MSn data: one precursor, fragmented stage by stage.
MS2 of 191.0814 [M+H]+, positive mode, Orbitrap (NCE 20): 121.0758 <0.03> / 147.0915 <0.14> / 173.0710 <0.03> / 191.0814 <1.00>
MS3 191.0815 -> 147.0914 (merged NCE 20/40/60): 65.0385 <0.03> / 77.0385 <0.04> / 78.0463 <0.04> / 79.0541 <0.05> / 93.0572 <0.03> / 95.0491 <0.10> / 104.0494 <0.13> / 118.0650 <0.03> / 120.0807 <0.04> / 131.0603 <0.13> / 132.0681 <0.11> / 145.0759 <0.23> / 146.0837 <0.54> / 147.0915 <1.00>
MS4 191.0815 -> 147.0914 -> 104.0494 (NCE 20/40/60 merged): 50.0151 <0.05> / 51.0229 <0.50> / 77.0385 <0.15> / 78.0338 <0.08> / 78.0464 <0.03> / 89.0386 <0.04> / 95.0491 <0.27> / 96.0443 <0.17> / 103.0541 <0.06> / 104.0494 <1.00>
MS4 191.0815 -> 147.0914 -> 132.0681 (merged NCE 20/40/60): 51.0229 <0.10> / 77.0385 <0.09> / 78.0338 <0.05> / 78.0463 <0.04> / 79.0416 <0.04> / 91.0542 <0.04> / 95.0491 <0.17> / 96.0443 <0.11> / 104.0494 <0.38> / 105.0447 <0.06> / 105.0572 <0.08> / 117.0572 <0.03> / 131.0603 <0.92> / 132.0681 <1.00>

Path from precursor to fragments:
C10H11N2O2+ -(CO2)-> C9H11N2+ -(C2H5N)-> C7H6N+
C10H11N2O2+ -(CO2)-> C9H11N2+ -(CH3)-> C8H8N2+
FORMULA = C10H10N2O2
SMILES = Cc1nn2c(C)cccc2c1C(=O)O
